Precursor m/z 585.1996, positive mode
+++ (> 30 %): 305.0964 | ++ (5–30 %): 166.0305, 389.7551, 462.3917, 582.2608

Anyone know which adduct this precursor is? [2M+Na]+. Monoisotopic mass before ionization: 281.1063. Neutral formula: C14H16FNO4. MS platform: Bruker timsTOF Pro 2. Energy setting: 40 eV. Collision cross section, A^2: 217.6.
